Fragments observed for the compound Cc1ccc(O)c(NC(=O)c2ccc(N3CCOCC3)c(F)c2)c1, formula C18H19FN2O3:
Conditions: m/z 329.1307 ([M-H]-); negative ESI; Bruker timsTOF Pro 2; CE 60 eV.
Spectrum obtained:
148.040 100 "C8H6NO2-", 132.045 13 "C8H6NO-"
91.019 8 "C6H3O-", 247.088 7 "C16H11N2O-"
206.061 6 "C14H8NO-", 180.045 4
242.062 4 "C14H9FNO2-", 136.020 4 "C7H3FNO-"
156.046 3 "C10H6NO-", 105.022 3 "C6H3NO-"
90.034 3 "C6H4N-"
CCS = 258.6
